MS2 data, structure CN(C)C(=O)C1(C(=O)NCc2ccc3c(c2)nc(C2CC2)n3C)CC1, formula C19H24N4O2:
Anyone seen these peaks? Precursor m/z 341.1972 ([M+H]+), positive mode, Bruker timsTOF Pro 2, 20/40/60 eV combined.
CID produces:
INTENSE, >30%: m/z 185.1085 [C12H13N2+]
MODERATE, 5-30%: m/z 170.0842 [C11H10N2+]	171.0915 [C11H11N2+]	341.1978 [C19H25N4O2+]
FAINT, <5%: m/z 144.0692 [C9H8N2+]	159.0919 [C10H11N2+]	169.0765 [C11H9N2+]	184.0996 [C12H12N2+]	228.1137 [C13H14N3O+]
